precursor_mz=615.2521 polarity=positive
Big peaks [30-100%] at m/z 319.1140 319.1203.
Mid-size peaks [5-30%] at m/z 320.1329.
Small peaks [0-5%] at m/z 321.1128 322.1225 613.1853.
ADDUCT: [2M+Na]+
FORMULA: C13H20N4O2S
RDBE: 6
INSTRUMENT: Bruker timsTOF Pro 2
COLLISION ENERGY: 20 eV
CCS: 234.3
